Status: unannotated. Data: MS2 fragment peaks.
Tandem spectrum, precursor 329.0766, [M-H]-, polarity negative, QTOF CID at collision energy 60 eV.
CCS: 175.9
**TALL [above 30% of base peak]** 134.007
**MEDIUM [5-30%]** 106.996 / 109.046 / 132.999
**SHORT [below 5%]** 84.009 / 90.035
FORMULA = C17H15FN2O2S
SMILES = O=C(NC(CO)Cc1cccc(F)c1)c1snc2ccccc12
